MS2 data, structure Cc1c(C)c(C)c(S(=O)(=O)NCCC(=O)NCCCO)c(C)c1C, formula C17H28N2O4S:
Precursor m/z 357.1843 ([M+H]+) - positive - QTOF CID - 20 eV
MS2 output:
mz_values = np.array([100.0764,112.0766,129.1030,147.1178,167.0492,191.0493,195.0848,209.0596,339.1739,357.1847])
intensity_values = np.array([17,10,76,30,8,2,5,100,5,5])
assignment = ["C5H10NO+","C6H10NO+","C6H13N2O+","C11H15+","","","C11H15OS+","","C17H27N2O3S+","C17H29N2O4S+"]
